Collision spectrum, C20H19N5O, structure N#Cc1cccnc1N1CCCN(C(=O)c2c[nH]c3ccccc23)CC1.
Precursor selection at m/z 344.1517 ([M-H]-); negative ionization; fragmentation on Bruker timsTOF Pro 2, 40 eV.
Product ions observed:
{116.0505, 64}, {117.0454, 28}, {118.0412, 546}, {130.0410, 140}, {144.0555, 115}, {146.0714, 29}, {201.1147, 999}, {344.1552, 40}
Collision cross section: 189.9
